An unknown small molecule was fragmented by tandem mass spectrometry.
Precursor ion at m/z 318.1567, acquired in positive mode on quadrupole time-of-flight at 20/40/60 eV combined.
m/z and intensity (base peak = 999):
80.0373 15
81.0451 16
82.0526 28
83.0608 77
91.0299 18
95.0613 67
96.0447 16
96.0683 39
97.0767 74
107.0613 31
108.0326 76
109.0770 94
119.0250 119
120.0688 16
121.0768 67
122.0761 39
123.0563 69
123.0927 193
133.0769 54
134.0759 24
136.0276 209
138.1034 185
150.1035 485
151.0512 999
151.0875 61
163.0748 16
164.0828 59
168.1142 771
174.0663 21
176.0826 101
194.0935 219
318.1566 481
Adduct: [M+H]+
Formula: C15H19N5O3
Name: 1-(6-methoxypyridin-3-yl)-3-[(2S,3S)-2-(1-methyl-1H-imidazol-2-yl)oxolan-3-yl]urea
Smiles: COc1ccc(NC(=O)NC2CCOC2c2nccn2C)cn1
